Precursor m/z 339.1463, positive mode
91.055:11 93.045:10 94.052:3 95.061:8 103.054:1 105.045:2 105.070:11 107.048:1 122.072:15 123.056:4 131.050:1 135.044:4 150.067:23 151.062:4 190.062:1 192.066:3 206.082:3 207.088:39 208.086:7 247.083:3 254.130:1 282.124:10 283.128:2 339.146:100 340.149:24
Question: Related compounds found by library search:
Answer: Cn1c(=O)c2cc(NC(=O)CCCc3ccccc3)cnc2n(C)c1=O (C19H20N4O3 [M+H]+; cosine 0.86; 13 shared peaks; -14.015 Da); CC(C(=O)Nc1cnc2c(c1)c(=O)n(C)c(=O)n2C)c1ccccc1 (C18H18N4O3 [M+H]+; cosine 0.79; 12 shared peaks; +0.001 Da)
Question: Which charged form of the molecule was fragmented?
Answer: [M+H]+
Question: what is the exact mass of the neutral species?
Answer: 338.1379
Question: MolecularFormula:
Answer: C18H18N4O3
Question: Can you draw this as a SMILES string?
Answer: Cn1c(=O)c2cc(NC(=O)CCc3ccccc3)cnc2n(C)c1=O
Question: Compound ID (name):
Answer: N-{1,3-dimethyl-2,4-dioxo-1H,2H,3H,4H-pyrido[2,3-d]pyrimidin-6-yl}-3-phenylpropanamide
Question: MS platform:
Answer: Bruker timsTOF Pro 2
Question: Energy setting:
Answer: 20/40/60 eV combined
Question: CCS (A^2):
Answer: 179.6
